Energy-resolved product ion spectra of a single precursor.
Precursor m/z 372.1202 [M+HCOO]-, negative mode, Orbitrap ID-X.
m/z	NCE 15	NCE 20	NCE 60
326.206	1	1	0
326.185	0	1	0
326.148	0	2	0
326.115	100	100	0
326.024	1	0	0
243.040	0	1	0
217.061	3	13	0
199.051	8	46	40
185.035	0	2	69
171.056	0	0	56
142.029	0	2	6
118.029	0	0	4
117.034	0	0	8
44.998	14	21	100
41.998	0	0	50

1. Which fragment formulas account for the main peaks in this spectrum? 326.115 C17H16N3O4-; 199.051 C11H7N2O2-; 185.035 C10H5N2O2-; 171.056 C10H7N2O-; 41.998 CNO-
2. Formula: C17H17N3O4
3. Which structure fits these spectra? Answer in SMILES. O=C(Cn1cnc2c(oc3ccccc32)c1=O)NC1CCOCC1
